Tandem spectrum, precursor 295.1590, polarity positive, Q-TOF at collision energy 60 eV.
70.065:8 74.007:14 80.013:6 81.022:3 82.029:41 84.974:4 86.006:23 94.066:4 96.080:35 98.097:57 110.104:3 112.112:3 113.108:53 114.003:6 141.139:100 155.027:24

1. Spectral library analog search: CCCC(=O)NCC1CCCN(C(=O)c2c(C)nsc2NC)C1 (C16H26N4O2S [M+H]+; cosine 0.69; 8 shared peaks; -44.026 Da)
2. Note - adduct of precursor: [M+H]+
3. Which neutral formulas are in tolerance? C14H22N4OS (+1.0 ppm), C13H24ClFN2O2 (+2.3 ppm), C10H22N4O6 (-7.5 ppm), C6H18F4N8O (-7.6 ppm), C16H20F2N2O (-9.0 ppm); 19 CHNOPSFCl formulas within 10 ppm
4. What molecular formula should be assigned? C14H22N4OS
5. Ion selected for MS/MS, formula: C14H23N4OS+
6. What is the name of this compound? N,3-dimethyl-4-{9-methyl-3,9-diazabicyclo[4.2.1]nonane-3-carbonyl}-1,2-thiazol-5-amine
7. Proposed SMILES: CNc1snc(C)c1C(=O)N1CCC2CCC(C1)N2C
